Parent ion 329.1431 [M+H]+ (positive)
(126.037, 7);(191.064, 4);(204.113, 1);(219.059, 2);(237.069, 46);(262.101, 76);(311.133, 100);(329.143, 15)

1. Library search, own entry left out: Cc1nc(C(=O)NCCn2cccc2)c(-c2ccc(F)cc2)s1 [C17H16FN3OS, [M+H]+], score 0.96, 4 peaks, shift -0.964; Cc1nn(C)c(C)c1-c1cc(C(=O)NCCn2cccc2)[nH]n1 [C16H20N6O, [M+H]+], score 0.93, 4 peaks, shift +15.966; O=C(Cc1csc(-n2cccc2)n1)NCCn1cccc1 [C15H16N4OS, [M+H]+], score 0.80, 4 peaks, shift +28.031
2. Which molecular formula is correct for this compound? C17H20N4OS
3. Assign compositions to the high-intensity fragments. 311.133 C17H19N4S+, 262.101 C13H16N3OS+, 126.037 C6H8NS+
4. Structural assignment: CC(C)c1sc(-n2cccc2)nc1C(=O)NCCn1cccc1
5. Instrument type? Orbitrap ID-X
6. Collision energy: NCE 20%
